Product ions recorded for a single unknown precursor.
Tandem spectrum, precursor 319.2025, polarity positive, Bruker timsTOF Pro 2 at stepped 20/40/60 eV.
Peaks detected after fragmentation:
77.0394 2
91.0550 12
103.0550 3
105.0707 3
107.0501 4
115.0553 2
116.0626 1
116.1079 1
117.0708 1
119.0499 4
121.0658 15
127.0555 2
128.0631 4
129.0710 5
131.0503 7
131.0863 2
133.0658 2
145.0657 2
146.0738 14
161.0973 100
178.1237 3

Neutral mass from [M+H]+: 319.2025 - 1.0073 = 318.1952 Da.
Taking C18H26N2O3 from the 18 candidates at 10 ppm (+2.8 ppm error, RDBE 7).
Assign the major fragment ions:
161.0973 C11H13O+, loss of C7H14N2O2
146.0738 C10H10O+, loss of C8H17N2O2
131.0503 C9H7O+, loss of C9H20N2O2
121.0658 C8H9O+, loss of C10H18N2O2
91.0550 C7H7+, loss of C11H20N2O3; benzyl/tropylium
Each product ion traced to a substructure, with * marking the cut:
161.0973 *C(c1ccc(OC)cc1)C1CC1
146.0738 *Oc1ccc(C(*)C2CC2)cc1
121.0658 *C(*)c1ccc(OC)cc1
Output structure COc1ccc(C(NC(=O)NCC2CCCOC2)C2CC2)cc1, formula C18H26N2O3.
